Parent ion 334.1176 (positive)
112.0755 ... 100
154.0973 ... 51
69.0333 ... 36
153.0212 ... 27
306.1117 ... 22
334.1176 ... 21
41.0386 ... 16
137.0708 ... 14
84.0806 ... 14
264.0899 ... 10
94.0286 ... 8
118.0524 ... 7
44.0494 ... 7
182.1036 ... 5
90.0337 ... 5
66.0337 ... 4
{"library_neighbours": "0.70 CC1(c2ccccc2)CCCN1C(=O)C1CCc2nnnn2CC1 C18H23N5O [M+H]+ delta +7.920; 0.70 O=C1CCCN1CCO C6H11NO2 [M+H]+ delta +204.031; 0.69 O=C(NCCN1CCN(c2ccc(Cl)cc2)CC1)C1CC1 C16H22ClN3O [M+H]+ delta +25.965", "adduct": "[M+H]+", "formula": "C14H16ClN7O", "precursor_ion": "C14H17ClN7O+", "smiles": "O=C(CCCn1cnnn1)NCCn1cnc2cc(Cl)ccc21", "instrument": "Orbitrap ID-X, MSn scans merged into one pseudo-MS2", "collision_energy": "stepped or merged NCE 20/30/40/60"}
